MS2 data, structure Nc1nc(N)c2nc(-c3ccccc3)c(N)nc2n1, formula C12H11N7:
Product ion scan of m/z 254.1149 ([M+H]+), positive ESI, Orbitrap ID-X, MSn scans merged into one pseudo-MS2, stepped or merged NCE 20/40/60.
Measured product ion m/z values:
51.023 196
63.023 85
77.038 185 C6H5+
89.038 207
92.024 35
95.049 186
103.042 27
104.049 625
105.045 33
114.034 68
116.049 172
141.045 292
142.052 52
143.060 247
168.056 310
183.067 25
195.066 393
210.077 49
237.088 616 C12H9N6+
254.115 999 C12H12N7+
